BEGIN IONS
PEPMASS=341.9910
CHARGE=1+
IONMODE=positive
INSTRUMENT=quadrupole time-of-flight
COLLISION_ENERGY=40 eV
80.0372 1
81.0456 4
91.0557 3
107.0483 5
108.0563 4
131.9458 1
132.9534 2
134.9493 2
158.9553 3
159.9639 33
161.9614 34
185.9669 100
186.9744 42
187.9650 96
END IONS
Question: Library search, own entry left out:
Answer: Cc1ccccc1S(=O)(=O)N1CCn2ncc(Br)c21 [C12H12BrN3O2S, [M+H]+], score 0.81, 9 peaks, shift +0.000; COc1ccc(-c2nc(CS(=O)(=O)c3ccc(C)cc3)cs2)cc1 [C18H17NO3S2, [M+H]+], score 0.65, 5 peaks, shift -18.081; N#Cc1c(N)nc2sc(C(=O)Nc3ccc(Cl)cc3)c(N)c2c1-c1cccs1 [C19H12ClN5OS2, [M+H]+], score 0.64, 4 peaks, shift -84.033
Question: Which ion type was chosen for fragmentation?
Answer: [M+H]+
Question: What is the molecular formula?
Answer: C12H12BrN3O2S
Question: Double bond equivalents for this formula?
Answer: 8
Question: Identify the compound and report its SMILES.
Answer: Cc1cccc(S(=O)(=O)N2CCn3ncc(Br)c32)c1
Question: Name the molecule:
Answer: 7-bromo-1-(3-methylbenzenesulfonyl)-1H,2H,3H-pyrazolo[1,5-a]imidazole
